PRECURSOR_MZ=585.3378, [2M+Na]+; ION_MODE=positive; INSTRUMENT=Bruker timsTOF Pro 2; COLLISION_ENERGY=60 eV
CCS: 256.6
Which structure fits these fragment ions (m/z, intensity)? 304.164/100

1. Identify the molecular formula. C14H23N3O3
2. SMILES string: COCC1CC(OC)CN1C(=O)c1cn(C(C)C)cn1
3. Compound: 4-[(2S,4S)-4-methoxy-2-(methoxymethyl)pyrrolidine-1-carbonyl]-1-(propan-2-yl)-1H-imidazole
